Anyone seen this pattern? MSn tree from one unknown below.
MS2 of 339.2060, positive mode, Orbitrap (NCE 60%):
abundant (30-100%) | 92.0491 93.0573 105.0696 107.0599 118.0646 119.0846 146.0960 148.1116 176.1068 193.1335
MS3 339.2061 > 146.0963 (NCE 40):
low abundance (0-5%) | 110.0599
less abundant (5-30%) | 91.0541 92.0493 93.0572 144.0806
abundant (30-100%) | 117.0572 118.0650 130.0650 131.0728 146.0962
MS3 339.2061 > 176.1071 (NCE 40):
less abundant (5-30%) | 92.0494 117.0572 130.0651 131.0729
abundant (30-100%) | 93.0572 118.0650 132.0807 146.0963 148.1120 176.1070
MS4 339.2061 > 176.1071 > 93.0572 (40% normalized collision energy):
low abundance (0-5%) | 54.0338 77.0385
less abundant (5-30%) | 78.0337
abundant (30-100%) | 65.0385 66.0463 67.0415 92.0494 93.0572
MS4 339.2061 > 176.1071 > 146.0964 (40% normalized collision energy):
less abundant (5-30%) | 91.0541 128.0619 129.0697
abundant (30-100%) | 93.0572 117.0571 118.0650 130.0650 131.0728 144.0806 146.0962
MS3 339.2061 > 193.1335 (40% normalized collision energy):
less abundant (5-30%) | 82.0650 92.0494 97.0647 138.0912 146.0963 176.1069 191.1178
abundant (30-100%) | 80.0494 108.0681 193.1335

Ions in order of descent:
C21H27N2O2+ -(C11H15NO2)-> C10H12N+
C21H27N2O2+ -(C10H13NO)-> C11H14NO+ -(C5H7O)-> C6H7N+
C21H27N2O2+ -(C10H13NO)-> C11H14NO+ -(CH2O)-> C10H12N+
C21H27N2O2+ -(C10H10O)-> C11H17N2O+
Q: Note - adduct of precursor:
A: [M+H]+
Q: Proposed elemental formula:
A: C21H26N2O2
Q: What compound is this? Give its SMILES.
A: Cc1ccccc1CCC(=O)NC(c1cccnc1)C1CCOCC1
